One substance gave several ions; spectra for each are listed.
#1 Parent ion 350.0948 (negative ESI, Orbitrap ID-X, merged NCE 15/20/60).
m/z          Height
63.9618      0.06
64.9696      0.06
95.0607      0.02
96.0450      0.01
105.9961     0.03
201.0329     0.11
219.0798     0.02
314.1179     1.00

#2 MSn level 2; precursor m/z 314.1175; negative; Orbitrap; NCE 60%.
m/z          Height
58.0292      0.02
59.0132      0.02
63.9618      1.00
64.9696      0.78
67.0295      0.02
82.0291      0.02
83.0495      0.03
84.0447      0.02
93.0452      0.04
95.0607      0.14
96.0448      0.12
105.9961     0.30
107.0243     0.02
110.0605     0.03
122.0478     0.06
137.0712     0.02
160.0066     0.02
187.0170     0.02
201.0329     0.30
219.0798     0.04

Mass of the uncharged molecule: 315.1254 from 350.0948 as [M+Cl]-, 315.1248 from 314.1175 as [M-H]-.
State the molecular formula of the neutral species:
C13H21N3O4S
Assign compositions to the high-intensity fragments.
from the [M+Cl]- precursor, 314.1179 C13H20N3O4S-, 64.9696 HO2S-, 63.9618 O2S-
Output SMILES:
Cc1noc(C)c1S(=O)(=O)NC1CN(C2CCOCC2)C1
Give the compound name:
3,5-Dimethyl-N-[1-(oxan-4-yl)azetidin-3-yl]-1,2-oxazole-4-sulfonamide
